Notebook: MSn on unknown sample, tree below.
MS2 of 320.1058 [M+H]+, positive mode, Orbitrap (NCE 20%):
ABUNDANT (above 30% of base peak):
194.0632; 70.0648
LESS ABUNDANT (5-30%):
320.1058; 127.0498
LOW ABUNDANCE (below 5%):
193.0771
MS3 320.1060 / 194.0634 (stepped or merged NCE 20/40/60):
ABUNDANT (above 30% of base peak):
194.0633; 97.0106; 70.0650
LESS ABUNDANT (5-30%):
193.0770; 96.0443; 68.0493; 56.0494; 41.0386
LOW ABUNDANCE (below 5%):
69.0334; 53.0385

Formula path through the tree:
C15H18N3O3S+, minus C5H6N2O2 gives C10H12NOS+
formula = C15H17N3O3S
smiles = COc1nccnc1OC1CCN(C(=O)Cc2ccsc2)C1
